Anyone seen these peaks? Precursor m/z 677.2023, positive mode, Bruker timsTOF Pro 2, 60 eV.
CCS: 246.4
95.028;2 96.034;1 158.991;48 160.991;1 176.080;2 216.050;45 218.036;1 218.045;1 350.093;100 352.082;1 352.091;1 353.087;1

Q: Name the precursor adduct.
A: [2M+Na]+
Q: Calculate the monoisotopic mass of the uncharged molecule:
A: 327.1053
Q: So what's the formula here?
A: C14H18FN3O3S
Q: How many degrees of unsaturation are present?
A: 7
Q: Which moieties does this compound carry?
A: sulfonamide, benzene ring, aryl fluoride
Q: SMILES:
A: c1cccc(S(=O)(=O)N(CC)Cc2noc(CCC)n2)c1F
